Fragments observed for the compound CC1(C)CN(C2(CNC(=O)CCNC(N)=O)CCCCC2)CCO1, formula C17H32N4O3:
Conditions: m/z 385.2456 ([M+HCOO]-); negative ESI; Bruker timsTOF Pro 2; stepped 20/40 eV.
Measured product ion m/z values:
385.246, int 12.5; 340.240, int 8.9; 339.241, int 100.0 (C17H31N4O3-); 296.235, int 88.8 (C16H30N3O2-); 235.119, int 2.0 (C11H15N4O2-); 94.028, int 2.2
Ion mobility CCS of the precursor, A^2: 191.5
